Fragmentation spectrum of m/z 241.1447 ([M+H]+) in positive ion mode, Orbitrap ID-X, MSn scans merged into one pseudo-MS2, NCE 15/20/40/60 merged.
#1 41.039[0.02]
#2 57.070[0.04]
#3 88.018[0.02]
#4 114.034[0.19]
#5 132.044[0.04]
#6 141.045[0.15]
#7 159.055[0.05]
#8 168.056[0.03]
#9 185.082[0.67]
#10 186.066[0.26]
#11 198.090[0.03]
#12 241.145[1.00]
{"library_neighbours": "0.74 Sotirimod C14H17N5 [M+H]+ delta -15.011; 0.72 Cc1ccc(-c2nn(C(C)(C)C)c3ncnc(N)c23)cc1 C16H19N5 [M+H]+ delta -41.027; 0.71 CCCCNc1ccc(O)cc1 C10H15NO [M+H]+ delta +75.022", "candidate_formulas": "C14H16N4 (-0.3 ppm), C10H21FO5 (+0.5 ppm), C6H20N6O2S (+2.4 ppm)", "formula": "C14H16N4", "class": "Quinolines and derivatives / Imidazoquinolines", "name": "Imiquimod", "smiles": "CC(C)Cn1cnc2c(N)nc3ccccc3c21"}
